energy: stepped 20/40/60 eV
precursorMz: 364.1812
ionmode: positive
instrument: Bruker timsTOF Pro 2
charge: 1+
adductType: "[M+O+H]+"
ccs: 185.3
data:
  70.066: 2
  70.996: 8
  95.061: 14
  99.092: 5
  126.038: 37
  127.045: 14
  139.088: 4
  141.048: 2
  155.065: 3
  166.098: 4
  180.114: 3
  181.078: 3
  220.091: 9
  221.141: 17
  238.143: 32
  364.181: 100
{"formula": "C17H25N5OS", "fragments": "221.141 C11H17N4O+, 220.091 C11H14N3S+, 127.045 C6H9NS+, 126.038 C6H8NS+, 95.061 C5H7N2+", "smiles": "CCc1nc(CN2CCCN(C(=O)Cn3cc(C)cn3)CC2)cs1", "name": "1-{4-[(2-ethyl-1,3-thiazol-4-yl)methyl]-1,4-diazepan-1-yl}-2-(4-methyl-1H-pyrazol-1-yl)ethan-1-one"}
